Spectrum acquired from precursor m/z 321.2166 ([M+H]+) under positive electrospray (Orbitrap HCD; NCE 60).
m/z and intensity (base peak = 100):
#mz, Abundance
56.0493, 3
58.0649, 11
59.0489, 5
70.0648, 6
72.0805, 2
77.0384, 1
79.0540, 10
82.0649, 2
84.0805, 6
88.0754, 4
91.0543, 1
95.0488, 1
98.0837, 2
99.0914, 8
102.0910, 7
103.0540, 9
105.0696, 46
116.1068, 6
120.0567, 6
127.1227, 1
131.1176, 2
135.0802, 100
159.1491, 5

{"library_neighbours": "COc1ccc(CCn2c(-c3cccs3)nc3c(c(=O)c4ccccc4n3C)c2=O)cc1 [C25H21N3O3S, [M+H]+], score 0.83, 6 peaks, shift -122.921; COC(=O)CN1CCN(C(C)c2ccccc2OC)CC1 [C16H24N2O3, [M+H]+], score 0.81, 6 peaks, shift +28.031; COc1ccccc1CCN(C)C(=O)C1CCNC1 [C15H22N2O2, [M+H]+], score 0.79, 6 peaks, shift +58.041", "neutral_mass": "320.2100", "formula": "C18H28N2O3", "groups": "amide, methoxy, tertiary amine, benzene ring", "smiles": "C1CCN(C(=O)C(C)c2cccc(OC)c2)CCN1CCOC"}
